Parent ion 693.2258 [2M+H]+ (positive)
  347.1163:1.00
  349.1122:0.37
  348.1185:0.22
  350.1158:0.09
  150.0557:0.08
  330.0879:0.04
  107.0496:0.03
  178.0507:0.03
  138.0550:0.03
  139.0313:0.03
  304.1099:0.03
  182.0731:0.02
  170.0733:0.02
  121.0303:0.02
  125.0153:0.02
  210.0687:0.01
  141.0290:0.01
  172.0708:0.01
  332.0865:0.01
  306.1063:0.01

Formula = C18H19ClN2O3
Fragments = 347.1163 C18H20ClN2O3+; 150.0557 C8H8NO2+; 107.0496 C7H7O+
Smiles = C(CNC(=O)COc1ccc(C(N)=O)cc1)Cc1ccc(Cl)cc1
Instrument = Bruker timsTOF Pro 2
Collision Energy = stepped 20/40/60 eV
Ccs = 249.0
